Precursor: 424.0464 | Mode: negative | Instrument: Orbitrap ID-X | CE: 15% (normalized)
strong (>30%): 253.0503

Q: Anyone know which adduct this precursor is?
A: [M-H]-
Q: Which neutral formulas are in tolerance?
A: C12H18Cl2N7O4P (+0.4 ppm), C13H15F3N5O4PS (+0.5 ppm), C15H13F2N7O2S2 (-0.8 ppm), C15H20ClNO9S (-2.5 ppm), C14H17FNO11P (+3.2 ppm); 128 CHNOPSFCl formulas within 5 ppm
Q: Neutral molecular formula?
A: C15H13F2N7O2S2
Q: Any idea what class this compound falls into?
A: Benzene and substituted derivatives / Benzenesulfonamides
Q: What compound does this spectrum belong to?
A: Cdk1/2 Inhibitor III
Q: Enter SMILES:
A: Nc1nc(Nc2ccc(S(N)(=O)=O)cc2)nn1C(=S)Nc1c(F)cccc1F
